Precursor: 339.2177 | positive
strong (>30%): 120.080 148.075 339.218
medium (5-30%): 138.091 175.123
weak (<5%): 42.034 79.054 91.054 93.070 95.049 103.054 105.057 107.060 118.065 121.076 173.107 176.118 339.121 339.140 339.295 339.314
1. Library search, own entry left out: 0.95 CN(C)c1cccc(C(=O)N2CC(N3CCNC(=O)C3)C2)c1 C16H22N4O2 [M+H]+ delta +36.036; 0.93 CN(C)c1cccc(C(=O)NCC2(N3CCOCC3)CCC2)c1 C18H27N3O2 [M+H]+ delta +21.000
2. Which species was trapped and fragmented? [M+H]+
3. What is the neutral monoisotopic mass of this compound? 338.2107
4. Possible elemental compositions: C10H24F2N10O (+0.5 ppm), C20H26N4O (-0.7 ppm), C17H27FN4O2 (-4.1 ppm); 12 CHNOPSFCl formulas within 5 ppm
5. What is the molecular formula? C20H26N4O
6. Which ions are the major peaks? 175.123 C11H15N2+, 148.075 C9H10NO+, 120.080 C8H10N+
7. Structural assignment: C1CN(c2ccccn2)CCC1CNC(=O)c1cccc(N(C)C)c1
8. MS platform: Orbitrap ID-X
9. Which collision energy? stepped or merged NCE 20/45/60
